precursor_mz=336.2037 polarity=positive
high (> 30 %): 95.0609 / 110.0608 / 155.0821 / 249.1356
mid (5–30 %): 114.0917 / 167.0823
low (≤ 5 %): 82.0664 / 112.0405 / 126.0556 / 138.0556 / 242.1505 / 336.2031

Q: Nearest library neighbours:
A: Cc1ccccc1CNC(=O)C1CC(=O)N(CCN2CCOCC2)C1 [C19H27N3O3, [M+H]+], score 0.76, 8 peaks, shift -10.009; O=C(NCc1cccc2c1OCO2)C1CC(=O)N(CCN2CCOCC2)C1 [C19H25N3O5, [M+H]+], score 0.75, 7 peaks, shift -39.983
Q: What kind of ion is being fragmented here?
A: [M+H]+
Q: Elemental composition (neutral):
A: C16H25N5O3
Q: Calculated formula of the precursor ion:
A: C16H26N5O3+
Q: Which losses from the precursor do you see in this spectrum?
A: C4H9NO (morpholine) to 249.1356
Q: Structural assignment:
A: Cc1n[nH]cc1CNC(=O)C1CC(=O)N(CCN2CCOCC2)C1
Q: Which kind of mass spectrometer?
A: Bruker timsTOF Pro 2
Q: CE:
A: 40 eV
Q: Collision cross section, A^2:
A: 178.7
